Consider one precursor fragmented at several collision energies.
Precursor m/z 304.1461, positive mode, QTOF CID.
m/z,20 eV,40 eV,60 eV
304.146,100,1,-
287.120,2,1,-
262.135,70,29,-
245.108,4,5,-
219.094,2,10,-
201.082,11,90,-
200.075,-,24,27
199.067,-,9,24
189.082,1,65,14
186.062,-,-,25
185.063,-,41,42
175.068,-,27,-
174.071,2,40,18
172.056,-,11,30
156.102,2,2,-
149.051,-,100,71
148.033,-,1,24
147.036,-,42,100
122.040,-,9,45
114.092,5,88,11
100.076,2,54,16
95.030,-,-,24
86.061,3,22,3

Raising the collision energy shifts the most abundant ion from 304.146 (C16H19FN3O2+) to 147.036 (C8H4FN2+).
Q: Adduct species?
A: [M+H]+
Q: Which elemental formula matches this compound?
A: C16H18FN3O2
Q: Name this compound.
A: 2-{4-acetyl-octahydro-2H-pyrido[4,3-b][1,4]oxazin-6-yl}-5-fluorobenzonitrile
Q: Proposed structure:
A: CC(=O)N1CCOC2CCN(c3ccc(F)cc3C#N)CC21
